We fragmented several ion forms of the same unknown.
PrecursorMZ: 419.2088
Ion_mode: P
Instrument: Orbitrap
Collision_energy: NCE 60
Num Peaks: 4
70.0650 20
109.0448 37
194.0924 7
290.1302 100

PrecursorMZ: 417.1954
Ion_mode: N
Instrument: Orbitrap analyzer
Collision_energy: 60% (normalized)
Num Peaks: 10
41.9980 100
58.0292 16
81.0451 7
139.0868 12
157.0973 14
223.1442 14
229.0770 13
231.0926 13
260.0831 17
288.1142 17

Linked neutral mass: 418.2015 from 419.2088 as [M+H]+, 418.2027 from 417.1954 as [M-H]-
Elemental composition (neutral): C21H27FN4O4
Dominant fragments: from the [M+H]+ precursor, 290.1302 C15H17FN3O2+, 194.0924 C9H12N3O2+, 109.0448 C7H6F+, 70.0650 C4H8N+
Output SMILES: c1cc(CN2C(=O)NC3(CCN(CC(=O)NCC4CCCO4)CC3)C2=O)ccc1F
